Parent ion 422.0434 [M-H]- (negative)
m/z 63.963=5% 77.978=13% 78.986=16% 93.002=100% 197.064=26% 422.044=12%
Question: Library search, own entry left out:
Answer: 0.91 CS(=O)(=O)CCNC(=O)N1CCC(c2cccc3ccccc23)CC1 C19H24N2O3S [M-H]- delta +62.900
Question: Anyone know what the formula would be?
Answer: C19H22BrNO3S
Question: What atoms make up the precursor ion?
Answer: C19H21BrNO3S-
Question: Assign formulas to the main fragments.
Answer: 197.064 C10H13O2S-, 93.002 C2H5O2S-, 78.986 CH3O2S-, 77.978 CH2O2S-, 63.963 O2S-
Question: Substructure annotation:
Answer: amide, sulfone, benzene ring, aryl bromide
Question: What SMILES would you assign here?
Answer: CC(NC(=O)CS(=O)(=O)CCCc1ccccc1)c1cccc(Br)c1
Question: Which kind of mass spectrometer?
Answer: Bruker timsTOF Pro 2
Question: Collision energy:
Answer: stepped 20/40/60 eV
Question: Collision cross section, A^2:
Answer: 193.5
